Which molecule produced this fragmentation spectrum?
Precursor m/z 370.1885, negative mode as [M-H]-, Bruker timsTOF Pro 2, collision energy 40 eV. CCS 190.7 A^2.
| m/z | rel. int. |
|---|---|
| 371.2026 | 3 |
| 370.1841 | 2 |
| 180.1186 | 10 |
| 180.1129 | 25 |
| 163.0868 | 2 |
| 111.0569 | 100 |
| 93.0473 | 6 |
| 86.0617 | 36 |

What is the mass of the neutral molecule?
371.1957
Determine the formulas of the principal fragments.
180.1129 C9H14N3O-; 111.0569 C5H7N2O-; 86.0617 C4H8NO-
Loss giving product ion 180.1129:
C10H10N2O2
Molecular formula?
C19H25N5O3
Rings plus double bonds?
10
Functional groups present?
amide; urea; benzene ring; pyrrolidine
Enter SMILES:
CC(C)c1nc(C2CCCN2C(=O)NCCNC(=O)c2ccccc2)no1
Which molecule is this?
N-[2-({2-[5-(propan-2-yl)-1,2,4-oxadiazol-3-yl]pyrrolidine-1-carbonyl}amino)ethyl]benzamide
